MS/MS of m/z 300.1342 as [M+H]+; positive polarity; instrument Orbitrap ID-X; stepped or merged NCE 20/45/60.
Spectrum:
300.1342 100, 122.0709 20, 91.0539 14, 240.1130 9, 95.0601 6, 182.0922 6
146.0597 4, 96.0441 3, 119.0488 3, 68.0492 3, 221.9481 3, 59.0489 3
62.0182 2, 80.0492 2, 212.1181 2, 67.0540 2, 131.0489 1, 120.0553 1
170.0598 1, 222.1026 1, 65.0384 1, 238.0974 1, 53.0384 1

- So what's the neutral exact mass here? 299.1270
- Best-matching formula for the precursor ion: C16H18N3O3+
- Annotated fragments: 240.1130 C14H14N3O+, 122.0709 C6H8N3+, 91.0539 C7H7+
- Fragment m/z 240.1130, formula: C14H14N3O+
- For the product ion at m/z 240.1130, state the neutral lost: C2H4O2
- Which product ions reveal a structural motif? 91.0539 = benzyl/tropylium
- Determine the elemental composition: C16H17N3O3
- Rings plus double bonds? 10
- Key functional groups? ester; methoxy; benzene ring
- Inferred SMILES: COC(=O)C1CCn2c(nnc2C2Cc3ccccc3O2)C1
